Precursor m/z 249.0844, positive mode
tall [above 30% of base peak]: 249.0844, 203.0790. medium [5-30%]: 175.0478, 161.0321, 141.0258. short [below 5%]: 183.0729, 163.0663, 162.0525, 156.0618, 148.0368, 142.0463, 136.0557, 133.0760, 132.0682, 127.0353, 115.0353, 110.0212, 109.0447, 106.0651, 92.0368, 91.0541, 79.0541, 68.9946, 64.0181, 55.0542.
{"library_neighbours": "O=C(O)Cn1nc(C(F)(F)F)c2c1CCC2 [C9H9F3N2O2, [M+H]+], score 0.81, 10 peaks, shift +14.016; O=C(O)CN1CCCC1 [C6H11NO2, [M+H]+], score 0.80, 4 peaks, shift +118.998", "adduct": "[M+H]+", "formula": "C10H11F3N2O2", "groups": "carboxylic acid, pyrazole, trifluoromethyl", "smiles": "O=C(O)Cn1nc(C(F)(F)F)c2c1CCCC2", "instrument": "Orbitrap ID-X, MSn scans merged into one pseudo-MS2", "collision_energy": "stepped or merged NCE 20/30/40/45/60"}
